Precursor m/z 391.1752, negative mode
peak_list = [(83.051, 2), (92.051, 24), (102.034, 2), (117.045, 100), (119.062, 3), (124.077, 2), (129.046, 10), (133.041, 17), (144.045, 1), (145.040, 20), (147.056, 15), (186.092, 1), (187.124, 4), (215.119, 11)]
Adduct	[M-H]-
Candidate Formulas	C15H21FN10O2 (-2.1 ppm), C22H24N4O3 (-6.0 ppm), C19H33ClO4S (+9.4 ppm); 96 CHNOPSFCl formulas within 10 ppm
Formula	C22H24N4O3
Precursor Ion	C22H23N4O3-
Smiles	O=C1CN(C(=O)CN2CCCC(C(=O)Nc3ccccc3)C2)c2ccccc2N1
Instrument	Bruker timsTOF Pro 2
Collision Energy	60 eV
Ccs	199.3
